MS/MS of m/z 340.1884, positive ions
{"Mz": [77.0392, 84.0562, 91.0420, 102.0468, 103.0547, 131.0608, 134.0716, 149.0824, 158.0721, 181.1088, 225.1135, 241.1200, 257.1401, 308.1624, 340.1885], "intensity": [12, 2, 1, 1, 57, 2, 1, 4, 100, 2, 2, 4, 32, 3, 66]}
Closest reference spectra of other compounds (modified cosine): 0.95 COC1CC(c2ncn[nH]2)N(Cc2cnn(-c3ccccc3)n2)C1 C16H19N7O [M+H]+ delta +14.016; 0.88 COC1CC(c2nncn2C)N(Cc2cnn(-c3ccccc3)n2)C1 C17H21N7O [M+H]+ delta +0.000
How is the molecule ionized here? [M+H]+
From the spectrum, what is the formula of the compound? C17H21N7O
Top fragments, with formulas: 257.1401 C14H17N4O+, 158.0721 C9H8N3+, 77.0392 C6H5+
RDBE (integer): 11
Propose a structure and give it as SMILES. COC1CC(c2nc(C)n[nH]2)N(Cc2cnn(-c3ccccc3)n2)C1
Which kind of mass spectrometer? Bruker timsTOF Pro 2
Collision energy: 20/40/60 eV combined
CCS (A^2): 182.6
